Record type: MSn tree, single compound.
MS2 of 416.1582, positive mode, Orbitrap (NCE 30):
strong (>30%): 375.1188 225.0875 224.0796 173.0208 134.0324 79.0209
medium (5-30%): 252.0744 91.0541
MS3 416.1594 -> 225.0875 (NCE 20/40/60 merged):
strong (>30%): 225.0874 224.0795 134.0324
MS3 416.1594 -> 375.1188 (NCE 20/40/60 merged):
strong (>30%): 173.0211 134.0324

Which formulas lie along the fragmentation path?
C22H23N3NaO4+ -(C3H5)-> C19H18N3NaO4+
{"adduct": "[M+Na]+", "formula": "C22H23N3O4", "smiles": "C=CCOc1cc(OC)ccc1C(=O)NC(C)c1nc(Cc2ccccc2)no1"}
